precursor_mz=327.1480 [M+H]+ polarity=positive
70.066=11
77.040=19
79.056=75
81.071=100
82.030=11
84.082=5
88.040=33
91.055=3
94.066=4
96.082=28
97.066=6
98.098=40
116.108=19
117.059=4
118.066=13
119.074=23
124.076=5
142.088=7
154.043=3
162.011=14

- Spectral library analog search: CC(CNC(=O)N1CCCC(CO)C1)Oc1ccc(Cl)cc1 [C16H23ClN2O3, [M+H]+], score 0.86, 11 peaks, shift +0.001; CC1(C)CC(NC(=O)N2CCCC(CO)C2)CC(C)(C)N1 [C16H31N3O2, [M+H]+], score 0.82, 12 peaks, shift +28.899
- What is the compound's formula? C16H23ClN2O3
- What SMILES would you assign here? COC(CNC(=O)N1CCCC(CO)C1)c1cccc(Cl)c1
- Which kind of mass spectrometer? Bruker timsTOF Pro 2
- Collision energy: 60 eV
- CCS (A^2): 169.8
